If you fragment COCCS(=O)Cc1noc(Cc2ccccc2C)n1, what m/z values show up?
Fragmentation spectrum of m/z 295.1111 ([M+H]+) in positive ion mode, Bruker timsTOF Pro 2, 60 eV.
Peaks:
tall, > 30 %: [105.070 [C8H9+]]
medium, 5–30 %: [77.039 [C6H5+], 79.054 [C6H7+], 103.055 [C8H7+]]
short, ≤ 5 %: [91.055 [C7H7+], 115.054]
CCS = 163.4
